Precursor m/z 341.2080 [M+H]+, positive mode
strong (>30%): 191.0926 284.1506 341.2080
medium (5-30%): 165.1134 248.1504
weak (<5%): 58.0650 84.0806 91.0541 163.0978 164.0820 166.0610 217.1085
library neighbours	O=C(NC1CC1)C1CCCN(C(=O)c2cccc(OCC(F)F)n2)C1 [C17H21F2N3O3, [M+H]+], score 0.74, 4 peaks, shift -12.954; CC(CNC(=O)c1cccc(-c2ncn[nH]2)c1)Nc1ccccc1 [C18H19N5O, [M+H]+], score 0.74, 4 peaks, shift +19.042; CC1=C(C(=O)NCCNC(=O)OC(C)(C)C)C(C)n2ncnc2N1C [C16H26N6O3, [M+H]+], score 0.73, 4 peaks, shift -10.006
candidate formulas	C18H24N6O (-1.3 ppm), C23H26F2 (+1.4 ppm), C16H34FO2PS (+1.8 ppm), C17H28N2O5 (+2.7 ppm), C15H33FN2OS2 (-3.3 ppm); 17 CHNOPSFCl formulas within 5 ppm
formula	C18H24N6O
smiles	C(=O)(Nc1ccccc1)Nc1c(C)nc(N2CCN(C)CC2)nc1C
instrument	Orbitrap ID-X
collision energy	NCE 20/30/60 merged
